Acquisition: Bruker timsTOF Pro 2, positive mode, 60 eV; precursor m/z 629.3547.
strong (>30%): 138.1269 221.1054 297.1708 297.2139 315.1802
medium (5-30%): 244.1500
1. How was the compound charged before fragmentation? [2M+H]+
2. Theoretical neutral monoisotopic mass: 314.1743
3. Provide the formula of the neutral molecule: C17H22N4O2
4. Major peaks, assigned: 315.1802 C17H23N4O2+, 297.1708 C17H21N4O+, 138.1269 C9H16N+
5. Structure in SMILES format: Cn1cnc2c(C(=O)N3CCOC4(CCCCC4)C3)ccnc21
